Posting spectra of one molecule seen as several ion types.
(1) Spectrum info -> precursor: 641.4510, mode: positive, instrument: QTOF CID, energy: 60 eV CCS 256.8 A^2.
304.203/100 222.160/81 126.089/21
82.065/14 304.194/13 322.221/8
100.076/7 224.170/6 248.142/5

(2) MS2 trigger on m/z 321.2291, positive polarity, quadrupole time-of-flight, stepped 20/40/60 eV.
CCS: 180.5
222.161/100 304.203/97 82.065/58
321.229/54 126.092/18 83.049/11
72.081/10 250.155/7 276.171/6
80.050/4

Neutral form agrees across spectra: 320.2219 from 641.4510 as [2M+H]+, 320.2218 from 321.2291 as [M+H]+.
Formula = C17H28N4O2
Fragments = from the [2M+H]+ precursor, 304.203 C17H26N3O2+; 222.160 C12H20N3O+; 100.076 C5H10NO+; 82.065 C5H8N+
Smiles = CC(C)(CN)C(=O)N1CCC(Cc2nc(C3CCC3)no2)CC1
